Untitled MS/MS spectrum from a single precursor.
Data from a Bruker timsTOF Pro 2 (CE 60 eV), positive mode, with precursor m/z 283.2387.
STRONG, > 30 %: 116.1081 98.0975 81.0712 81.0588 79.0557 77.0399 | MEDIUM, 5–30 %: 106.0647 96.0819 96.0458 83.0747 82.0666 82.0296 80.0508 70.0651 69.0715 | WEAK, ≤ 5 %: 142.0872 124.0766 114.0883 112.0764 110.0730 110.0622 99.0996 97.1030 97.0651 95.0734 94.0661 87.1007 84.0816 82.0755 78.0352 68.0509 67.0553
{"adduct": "[M+H]+", "neutral_mass": "282.2307", "precursor_ion": "C16H31N2O2+", "fragments": "98.0975 C6H12N+, 81.0712 C6H9+, 79.0557 C6H7+", "formula": "C16H30N2O2", "rdbe": "3", "groups": "alcohol; urea; pyrrolidine", "smiles": "CC1CCCC(CCNC(=O)N2CC(C)C(CO)C2)C1"}
